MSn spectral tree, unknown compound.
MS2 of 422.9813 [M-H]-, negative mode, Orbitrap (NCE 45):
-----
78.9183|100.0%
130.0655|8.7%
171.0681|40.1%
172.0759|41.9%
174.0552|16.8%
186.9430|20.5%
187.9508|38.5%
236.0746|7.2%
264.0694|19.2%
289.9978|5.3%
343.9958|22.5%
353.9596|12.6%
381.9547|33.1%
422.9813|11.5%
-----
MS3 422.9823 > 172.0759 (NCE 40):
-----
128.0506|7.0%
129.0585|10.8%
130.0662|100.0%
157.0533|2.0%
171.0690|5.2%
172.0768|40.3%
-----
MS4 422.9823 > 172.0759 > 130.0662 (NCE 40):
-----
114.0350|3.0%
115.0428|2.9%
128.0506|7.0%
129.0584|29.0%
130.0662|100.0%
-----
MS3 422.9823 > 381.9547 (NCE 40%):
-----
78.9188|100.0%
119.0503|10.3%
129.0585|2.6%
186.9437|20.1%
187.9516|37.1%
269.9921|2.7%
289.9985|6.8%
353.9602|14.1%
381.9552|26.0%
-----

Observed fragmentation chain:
C17H13BrFN2O3S- -(C6H3BrFNO2S)-> C11H10NO- -(C2H2O)-> C9H8N-
C17H13BrFN2O3S- -(C2H3N)-> C15H10BrFNO3S-
formula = C17H14BrFN2O3S
smiles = Cc1noc(C)c1-c1ccc(S(=O)(=O)Nc2ccc(Br)cc2F)cc1
name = N-(4-BROMO-2-FLUOROPHENYL)-4-(3,5-DIMETHYL-1,2-OXAZOL-4-YL)BENZENE-1-SULFONAMIDE
